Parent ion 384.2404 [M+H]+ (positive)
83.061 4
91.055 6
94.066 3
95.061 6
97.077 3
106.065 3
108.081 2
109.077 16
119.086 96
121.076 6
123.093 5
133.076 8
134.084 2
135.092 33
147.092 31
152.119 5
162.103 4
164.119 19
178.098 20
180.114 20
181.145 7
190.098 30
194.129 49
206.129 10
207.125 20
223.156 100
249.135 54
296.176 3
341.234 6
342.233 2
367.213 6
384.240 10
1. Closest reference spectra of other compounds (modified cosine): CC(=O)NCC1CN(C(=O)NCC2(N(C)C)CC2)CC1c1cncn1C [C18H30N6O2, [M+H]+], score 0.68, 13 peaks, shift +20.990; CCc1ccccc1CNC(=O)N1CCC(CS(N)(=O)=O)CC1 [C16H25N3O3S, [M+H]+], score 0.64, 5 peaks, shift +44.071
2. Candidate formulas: C15H35Cl2N7 (+0.1 ppm), C21H29N5O2 (+2.6 ppm), C15H31F2N5O4 (-3.4 ppm), C18H33ClF3N3 (+4.2 ppm), C16H35FN3O4P (-4.7 ppm); 35 CHNOPSFCl formulas within 10 ppm
3. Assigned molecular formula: C21H29N5O2
4. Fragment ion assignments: 249.135 C12H17N4O2+; 223.156 C11H19N4O+; 119.086 C9H11+
5. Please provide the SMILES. CCc1cccc(CNC(=O)N2CC(CNC(C)=O)C(c3cncn3C)C2)c1
6. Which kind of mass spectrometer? Bruker timsTOF Pro 2
7. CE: 40 eV
8. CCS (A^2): 188.2
